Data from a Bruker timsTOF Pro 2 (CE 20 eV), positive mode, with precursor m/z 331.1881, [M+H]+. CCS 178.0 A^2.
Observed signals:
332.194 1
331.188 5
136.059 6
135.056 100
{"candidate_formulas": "C16H22N6O2 (+1.2 ppm), C18H31ClOS (+7.3 ppm), C9H27N6O5P (+8.4 ppm); 36 CHNOPSFCl formulas within 10 ppm", "formula": "C16H22N6O2", "fragments": "135.056 C7H7N2O+", "smiles": "CNc1ccc(C(=O)N2CCCC(c3nc(N(C)C)no3)C2)cn1"}
